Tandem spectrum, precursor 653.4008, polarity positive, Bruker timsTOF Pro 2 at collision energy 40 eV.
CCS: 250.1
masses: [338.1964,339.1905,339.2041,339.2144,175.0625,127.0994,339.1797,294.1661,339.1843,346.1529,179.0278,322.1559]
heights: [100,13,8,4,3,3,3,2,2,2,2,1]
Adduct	[2M+Na]+
Formula	C17H25N5O
Precursor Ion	C34H50N10NaO2+
Smiles	Cc1ccccc1C(C)(C)CNC(=O)NC(C)c1nncn1C
